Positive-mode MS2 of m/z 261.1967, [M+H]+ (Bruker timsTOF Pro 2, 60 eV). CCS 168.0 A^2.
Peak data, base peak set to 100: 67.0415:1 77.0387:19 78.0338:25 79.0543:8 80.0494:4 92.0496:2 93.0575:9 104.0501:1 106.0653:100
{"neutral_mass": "260.1889", "precursor_ion": "C16H25N2O+", "fragments": "106.0653 C7H8N+; 78.0338 C5H4N+; 77.0387 C6H5+", "formula": "C16H24N2O", "rdbe": "6", "groups": "amide; pyridine", "smiles": "O=C(CCC1CCCCC1)NCCc1cccnc1"}
